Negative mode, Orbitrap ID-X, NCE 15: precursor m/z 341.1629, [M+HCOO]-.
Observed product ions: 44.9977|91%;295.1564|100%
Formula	C17H20N4O
Smiles	O=C(NC1CCc2nnc(Cc3ccccc3)n2C1)C1CC1
